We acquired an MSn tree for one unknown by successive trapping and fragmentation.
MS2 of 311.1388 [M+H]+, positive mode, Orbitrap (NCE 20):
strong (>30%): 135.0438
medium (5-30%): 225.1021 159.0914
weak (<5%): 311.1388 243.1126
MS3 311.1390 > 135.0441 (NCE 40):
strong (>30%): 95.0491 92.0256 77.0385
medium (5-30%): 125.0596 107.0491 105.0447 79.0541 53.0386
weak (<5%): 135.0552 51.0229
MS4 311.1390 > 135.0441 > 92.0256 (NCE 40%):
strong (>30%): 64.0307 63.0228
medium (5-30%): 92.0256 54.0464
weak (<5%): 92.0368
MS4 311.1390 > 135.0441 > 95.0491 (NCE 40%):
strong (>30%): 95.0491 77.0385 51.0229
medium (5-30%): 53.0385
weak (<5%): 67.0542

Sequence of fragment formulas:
C18H19N2O3+ -(C10H12N2O)-> C8H7O2+ -(C2H3O)-> C6H4O+
C18H19N2O3+ -(C10H12N2O)-> C8H7O2+ -(C2O)-> C6H7O+
- Formula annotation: C18H18N2O3
- Report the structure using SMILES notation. COc1cccc(C(=O)N2c3ccccc3NC(=O)CC2C)c1
- What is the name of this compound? 5-(3-methoxybenzoyl)-4-methyl-1,3,4,5-tetrahydro-2H-1,5-benzodiazepin-2-one
